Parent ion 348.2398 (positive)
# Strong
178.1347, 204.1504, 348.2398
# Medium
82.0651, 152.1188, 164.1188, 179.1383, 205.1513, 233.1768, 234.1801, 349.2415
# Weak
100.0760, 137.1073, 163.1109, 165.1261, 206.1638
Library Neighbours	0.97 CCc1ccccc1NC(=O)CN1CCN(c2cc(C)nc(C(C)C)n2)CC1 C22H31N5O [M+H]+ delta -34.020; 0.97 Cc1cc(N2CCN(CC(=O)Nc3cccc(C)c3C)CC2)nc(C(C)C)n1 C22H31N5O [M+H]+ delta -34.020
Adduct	[M+H]+
Formula	C18H29N5O2
Rdbe	7
Smiles	Cc1cc(N2CCN(CC(=O)N3CCOCC3)CC2)nc(C(C)C)n1
Instrument	Bruker timsTOF Pro 2
Collision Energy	40 eV
Ccs	196.1
